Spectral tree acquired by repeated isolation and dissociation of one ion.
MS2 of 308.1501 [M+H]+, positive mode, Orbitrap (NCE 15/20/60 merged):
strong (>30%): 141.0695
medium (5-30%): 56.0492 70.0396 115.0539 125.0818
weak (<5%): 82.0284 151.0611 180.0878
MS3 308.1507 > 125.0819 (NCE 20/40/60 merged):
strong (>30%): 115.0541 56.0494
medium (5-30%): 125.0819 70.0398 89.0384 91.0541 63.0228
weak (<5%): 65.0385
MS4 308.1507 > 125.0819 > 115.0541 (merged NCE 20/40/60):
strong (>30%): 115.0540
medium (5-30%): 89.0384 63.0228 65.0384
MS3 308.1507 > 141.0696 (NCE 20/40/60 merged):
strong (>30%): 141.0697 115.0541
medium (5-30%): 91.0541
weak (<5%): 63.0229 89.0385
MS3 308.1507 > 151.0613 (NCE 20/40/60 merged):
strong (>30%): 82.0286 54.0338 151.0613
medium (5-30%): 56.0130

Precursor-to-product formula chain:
C17H18N5O+ -(C12H9NO)-> C5H9N4+
C17H18N5O+ -(C6H9N5O)-> C11H9+
C17H18N5O+ -(C11H11N)-> C6H7N4O+
FORMULA: C17H17N5O
SMILES: O=C(NCc1cccc2ccccc12)N1CC(n2nccn2)C1
